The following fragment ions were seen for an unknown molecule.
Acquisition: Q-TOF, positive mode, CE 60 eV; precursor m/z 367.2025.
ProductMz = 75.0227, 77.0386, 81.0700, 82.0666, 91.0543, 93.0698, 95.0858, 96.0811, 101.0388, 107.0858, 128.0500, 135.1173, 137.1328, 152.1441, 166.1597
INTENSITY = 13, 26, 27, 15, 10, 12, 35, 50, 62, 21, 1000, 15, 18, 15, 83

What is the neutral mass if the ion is [M+H]+? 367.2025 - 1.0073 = 366.1952 Da.
Q: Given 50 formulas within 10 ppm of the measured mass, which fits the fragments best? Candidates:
C15H26N8OS +0.5 ppm, 99%
C19H27FN2O4 -0.7 ppm, 99%
C22H26N2O3 +2.4 ppm, 99%
C20H23FN6 -4.4 ppm, 99%
Explained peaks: C22H26N2O3 ties C20H23FN6. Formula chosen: C22H26N2O3 (+2.4 ppm, RDBE 11).
Product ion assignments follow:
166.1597 C11H20N+, loss of C11H7NO3
128.0500 C9H6N+, loss of C13H21NO3
96.0811 C6H10N+, loss of C16H17NO3
95.0858 C7H11+, loss of C15H16N2O3
Which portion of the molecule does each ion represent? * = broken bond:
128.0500 *c1ccc2ccccc2n1
In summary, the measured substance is CC1(C)CC2CC(C)(CN2C(=O)COC(=O)c2ccc3ccccc3n2)C1, of composition C22H26N2O3.
